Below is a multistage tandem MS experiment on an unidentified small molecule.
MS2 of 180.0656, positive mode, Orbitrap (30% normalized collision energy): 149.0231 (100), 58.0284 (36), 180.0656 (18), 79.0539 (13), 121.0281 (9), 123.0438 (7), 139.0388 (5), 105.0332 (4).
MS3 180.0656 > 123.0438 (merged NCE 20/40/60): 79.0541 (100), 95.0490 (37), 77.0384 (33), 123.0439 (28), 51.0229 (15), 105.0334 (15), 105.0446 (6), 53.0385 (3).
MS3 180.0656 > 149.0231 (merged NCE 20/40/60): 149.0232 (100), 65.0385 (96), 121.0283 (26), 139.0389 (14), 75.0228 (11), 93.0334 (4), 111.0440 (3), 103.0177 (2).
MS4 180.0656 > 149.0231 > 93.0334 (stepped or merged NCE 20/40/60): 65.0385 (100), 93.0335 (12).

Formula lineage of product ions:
C9H10NO3+ -(C2H3NO)-> C7H7O2+
C9H10NO3+ -(CH5N)-> C8H5O3+ -(C2O2)-> C6H5O+
Which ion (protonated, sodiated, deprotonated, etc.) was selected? [M+H]+
Top-ranked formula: C9H9NO3
SMILES: O=C(NC)c1cccc(C(=O)O)c1
What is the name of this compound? 3-(methylcarbamoyl)benzoic Acid
